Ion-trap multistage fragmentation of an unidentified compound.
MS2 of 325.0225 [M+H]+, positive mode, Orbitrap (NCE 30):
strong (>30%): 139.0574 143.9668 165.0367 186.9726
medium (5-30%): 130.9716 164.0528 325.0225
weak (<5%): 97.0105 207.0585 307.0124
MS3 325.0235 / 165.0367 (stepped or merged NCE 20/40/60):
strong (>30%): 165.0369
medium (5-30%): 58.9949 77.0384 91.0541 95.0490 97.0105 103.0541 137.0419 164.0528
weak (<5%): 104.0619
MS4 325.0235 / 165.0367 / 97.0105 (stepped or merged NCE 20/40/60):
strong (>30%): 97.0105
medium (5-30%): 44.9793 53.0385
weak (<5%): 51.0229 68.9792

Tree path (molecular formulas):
C14H14ClN2OS2+, minus C5H5ClN2S gives C9H9OS+, minus C4H4O gives C5H5S+
FORMULA: C14H13ClN2OS2
SMILES: O=C(NN=Cc1ccc(Cl)s1)c1csc2c1CCCC2
